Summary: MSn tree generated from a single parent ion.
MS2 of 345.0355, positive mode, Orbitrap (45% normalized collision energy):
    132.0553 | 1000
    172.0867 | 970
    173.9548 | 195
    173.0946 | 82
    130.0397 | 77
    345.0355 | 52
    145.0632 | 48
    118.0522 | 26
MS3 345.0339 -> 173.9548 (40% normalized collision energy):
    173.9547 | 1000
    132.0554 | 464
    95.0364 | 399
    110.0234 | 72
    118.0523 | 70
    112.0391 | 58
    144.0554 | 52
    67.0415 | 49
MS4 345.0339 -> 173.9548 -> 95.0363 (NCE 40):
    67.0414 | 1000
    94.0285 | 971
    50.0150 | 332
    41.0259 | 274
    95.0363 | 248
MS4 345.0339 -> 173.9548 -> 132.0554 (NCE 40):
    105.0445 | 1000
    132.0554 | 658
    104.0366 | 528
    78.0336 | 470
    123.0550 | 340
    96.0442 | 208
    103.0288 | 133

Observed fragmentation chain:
C15H14BrN4O+ -(C10H9N3)-> C5H5BrNO+ -(Br)-> C5H5NO+
Fragmented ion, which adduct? [M+H]+. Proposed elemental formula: C15H13BrN4O. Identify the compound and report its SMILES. c1c(N2CCC(Oc3ccncc3Br)C2)ccnc1C#N.
